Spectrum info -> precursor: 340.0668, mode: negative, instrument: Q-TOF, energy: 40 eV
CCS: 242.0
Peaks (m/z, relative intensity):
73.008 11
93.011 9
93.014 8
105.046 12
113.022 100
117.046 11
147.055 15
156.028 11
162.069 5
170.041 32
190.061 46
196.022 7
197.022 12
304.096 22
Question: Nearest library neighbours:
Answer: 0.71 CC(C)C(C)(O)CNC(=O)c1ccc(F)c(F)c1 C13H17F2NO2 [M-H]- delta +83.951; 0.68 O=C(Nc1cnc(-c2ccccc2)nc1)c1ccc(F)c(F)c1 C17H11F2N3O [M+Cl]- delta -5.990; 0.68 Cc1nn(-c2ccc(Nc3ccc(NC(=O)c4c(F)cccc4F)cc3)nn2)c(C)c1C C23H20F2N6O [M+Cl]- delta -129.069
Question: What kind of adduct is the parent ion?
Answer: [M+Cl]-
Question: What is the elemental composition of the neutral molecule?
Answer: C15H13F2N3O2
Question: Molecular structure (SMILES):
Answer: O=C(CNC(=O)c1cc(F)cc(F)c1)NCc1ccncc1
